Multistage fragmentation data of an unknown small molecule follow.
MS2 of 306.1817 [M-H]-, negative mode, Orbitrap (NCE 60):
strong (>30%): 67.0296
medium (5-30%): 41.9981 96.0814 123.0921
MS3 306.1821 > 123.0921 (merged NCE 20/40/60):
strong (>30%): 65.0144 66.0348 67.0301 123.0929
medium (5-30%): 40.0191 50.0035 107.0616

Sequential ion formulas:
C16H24N3O3- -(C9H13NO3)-> C7H11N2-
formula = C16H25N3O3
smiles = C1CCCCC(NC(=O)c2cnn(C(C)(C)C)c2)(C(=O)O)C1
